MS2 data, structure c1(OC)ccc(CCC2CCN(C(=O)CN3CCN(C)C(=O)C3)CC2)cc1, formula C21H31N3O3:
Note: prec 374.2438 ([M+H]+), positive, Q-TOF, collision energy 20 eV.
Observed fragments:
99.0923 107 C5H11N2+
127.0871 581 C6H11N2O+
180.1025 139 C10H14NO2+
232.1696 36 C15H22NO+
303.2071 32 C18H27N2O2+
346.2497 374 C20H32N3O2+
374.2447 999 C21H32N3O3+
CCS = 194.9
